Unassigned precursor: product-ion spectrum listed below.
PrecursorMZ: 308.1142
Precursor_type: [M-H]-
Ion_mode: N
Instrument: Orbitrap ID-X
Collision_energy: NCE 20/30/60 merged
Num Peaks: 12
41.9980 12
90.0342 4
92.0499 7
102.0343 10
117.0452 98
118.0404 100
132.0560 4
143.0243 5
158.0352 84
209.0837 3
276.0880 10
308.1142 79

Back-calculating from [M-H]-, 308.1142 + 1.0073 yields a neutral mass of 309.1215 Da.
We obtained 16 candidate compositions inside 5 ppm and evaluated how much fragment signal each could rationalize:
C11H15F4N5O +0.7 ppm, 71%
C11H16ClN9 -0.8 ppm, 94%
C16H15N5O2 -3.6 ppm, 100%
C14H14F3N5 +4.4 ppm, 66%
C10H19F4NO5 +5.0 ppm, 25%
m/z 41.9980 unexplained by C11H16ClN9; explained by C16H15N5O2 as CNO-.
C16H15N5O2 accounts for the largest share of fragment intensity and is selected (-3.6 ppm, RDBE 12).
Fragment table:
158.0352 C8H4N3O-, loss of C8H10N2O
118.0404 C6H4N3-, loss of C10H10N2O2
117.0452 C7H5N2-, loss of C9H9N3O2
102.0343 C7H4N-, loss of C9H10N4O2
41.9980 CNO-, loss of C15H14N4O; cyanate
Annotated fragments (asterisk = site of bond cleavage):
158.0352 *C(=O)Cn1nc2ccccc2n1
118.0404 *n1nc2ccccc2n1
117.0452 *NN=Cc1ccccc1*
102.0343 *N=Cc1ccccc1*
Our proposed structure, COc1ccccc1C=NNC(=O)Cn1nc2ccccc2n1, matches the formula C16H15N5O2.
